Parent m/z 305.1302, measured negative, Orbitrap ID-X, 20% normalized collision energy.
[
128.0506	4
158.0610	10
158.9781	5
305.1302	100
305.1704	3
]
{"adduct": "[M-H]-", "candidate_formulas": "C13H23ClF4O (+0.4 ppm), C19H18N2O2 (+2.1 ppm), C11H19F5N2O2 (+2.6 ppm), C17H23O3P (-3.3 ppm), C16H22ClF3 (+4.1 ppm); 20 CHNOPSFCl formulas within 5 ppm", "formula": "C19H18N2O2", "fragments": "158.0610 C10H8NO-, 128.0506 C9H6N-", "smiles": "CCc1ccccc1NC(=O)c1ccnc2ccc(OC)cc12"}
